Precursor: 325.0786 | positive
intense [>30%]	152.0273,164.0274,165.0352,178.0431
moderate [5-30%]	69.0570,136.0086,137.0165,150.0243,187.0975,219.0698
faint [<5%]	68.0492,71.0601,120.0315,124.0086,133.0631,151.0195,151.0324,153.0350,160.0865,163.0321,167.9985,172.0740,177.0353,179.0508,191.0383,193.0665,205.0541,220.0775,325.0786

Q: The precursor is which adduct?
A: [M+H]+
Q: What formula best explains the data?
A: C13H16N4O2S2
Q: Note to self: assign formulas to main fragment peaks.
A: 219.0698 C10H11N4S+, 178.0431 C8H8N3S+, 165.0352 C7H7N3S+, 164.0274 C7H6N3S+, 152.0273 C6H6N3S+, 137.0165 C6H5N2S+, 136.0086 C6H4N2S+, 69.0570 C4H7N+
Q: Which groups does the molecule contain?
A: sulfonamide; pyridine; piperazine; thiazole
Q: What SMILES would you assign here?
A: O=S(=O)(C1CC1)N1CCN(c2nc3cnccc3s2)CC1
Q: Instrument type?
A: Orbitrap ID-X
Q: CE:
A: NCE 60%
